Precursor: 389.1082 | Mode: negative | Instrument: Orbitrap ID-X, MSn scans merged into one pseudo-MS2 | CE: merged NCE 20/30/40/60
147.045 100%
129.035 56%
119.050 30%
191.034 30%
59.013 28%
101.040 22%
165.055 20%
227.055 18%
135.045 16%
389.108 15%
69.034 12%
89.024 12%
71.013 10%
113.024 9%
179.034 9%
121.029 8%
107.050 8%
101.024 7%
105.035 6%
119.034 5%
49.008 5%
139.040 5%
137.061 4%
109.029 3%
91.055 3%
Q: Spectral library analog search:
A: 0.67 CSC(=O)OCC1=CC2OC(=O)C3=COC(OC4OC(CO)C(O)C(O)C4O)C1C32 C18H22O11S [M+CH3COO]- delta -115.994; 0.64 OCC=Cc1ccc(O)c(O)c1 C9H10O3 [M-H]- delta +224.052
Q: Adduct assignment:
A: [M-H]-
Q: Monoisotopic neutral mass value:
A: 390.1162
Q: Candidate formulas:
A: C13H20ClFN8OS (+0.4 ppm), C29H14N2 (-0.6 ppm), C15H24Cl2N6S (-1.4 ppm), C16H22O11 (-1.9 ppm), C16H24ClF4O2P (+4.2 ppm); 77 CHNOPSFCl formulas within 5 ppm
Q: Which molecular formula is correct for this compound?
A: C16H22O11
Q: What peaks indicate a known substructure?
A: 59.013 = acetate or sugar cross-ring ion
Q: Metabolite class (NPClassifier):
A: Terpenoids; Monoterpenoids
Q: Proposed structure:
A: OC1(CO)C=CC2C(C(=O)O)=COC(OC3OC(CO)C(O)C(O)C3O)C21
Q: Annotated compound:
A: Monotropein
